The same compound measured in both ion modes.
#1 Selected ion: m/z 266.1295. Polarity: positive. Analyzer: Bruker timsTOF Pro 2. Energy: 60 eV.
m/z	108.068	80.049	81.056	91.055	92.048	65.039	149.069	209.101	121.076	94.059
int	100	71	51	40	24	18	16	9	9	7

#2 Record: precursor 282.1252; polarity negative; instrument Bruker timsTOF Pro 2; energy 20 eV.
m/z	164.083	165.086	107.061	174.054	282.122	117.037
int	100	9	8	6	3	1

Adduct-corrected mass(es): 283.1328 from 266.1295 as [M+H-H2O]+; 283.1325 from 282.1252 as [M-H]-.
{"formula": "C16H17N3O2", "fragments": "from the [M+H-H2O]+ precursor, 149.069 C8H9N2O+; 108.068 C6H8N2+; 92.048 C6H6N+; 91.055 C7H7+; 80.049 C5H6N+", "smiles": "Cc1ccnc(NC(=O)CNC(=O)Cc2ccccc2)c1"}
